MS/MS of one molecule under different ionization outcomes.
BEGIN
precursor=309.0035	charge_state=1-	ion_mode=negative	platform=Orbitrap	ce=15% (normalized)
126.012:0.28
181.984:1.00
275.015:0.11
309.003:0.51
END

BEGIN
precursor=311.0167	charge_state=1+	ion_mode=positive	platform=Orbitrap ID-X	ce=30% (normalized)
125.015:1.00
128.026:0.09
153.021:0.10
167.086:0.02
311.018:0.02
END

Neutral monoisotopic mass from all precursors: 310.0108 from 309.0035 as [M-H]-; 310.0094 from 311.0167 as [M+H]+.
FORMULA: C14H12Cl2N2S
FRAGMENTS: from the [M+H]+ precursor, 128.026 C6H7ClN+, 125.015 C7H6Cl+
SMILES: S=C(NCc1cccc(Cl)c1)Nc1ccc(Cl)cc1
